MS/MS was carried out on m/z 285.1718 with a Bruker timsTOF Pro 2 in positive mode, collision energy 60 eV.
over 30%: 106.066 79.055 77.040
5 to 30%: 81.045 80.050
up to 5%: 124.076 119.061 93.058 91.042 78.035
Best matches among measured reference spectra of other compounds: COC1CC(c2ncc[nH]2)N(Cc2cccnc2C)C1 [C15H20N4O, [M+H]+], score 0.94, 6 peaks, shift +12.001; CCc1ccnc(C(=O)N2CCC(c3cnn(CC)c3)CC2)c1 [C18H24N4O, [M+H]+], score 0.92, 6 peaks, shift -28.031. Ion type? [M+H]+. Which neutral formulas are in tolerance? C13H21FN4O2 (-1.2 ppm), C16H20N4O (+2.9 ppm), C15H25ClN2O (-3.6 ppm); 16 CHNOPSFCl formulas within 10 ppm. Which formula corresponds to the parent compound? C16H20N4O. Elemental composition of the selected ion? C16H21N4O+. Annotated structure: Cc1cnc(C(=O)N2CCCCC2c2cn[nH]c2)c(C)c1. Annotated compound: 3,5-dimethyl-2-[2-(1H-pyrazol-4-yl)piperidine-1-carbonyl]pyridine.
